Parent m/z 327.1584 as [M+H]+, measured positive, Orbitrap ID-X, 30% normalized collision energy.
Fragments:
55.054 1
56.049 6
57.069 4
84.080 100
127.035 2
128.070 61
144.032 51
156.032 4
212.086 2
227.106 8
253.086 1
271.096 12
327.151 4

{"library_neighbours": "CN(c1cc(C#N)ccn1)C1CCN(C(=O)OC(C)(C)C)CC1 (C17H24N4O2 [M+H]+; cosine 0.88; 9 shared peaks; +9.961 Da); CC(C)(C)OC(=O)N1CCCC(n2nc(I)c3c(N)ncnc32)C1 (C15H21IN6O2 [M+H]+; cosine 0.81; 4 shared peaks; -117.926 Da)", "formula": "C15H23ClN4O2", "diagnostic_ions": "84.080 = tetrahydropyridinium (piperidine type); 57.069 = butyl cation", "smiles": "CN(c1ncc(Cl)cn1)C1CCN(C(=O)OC(C)(C)C)CC1"}
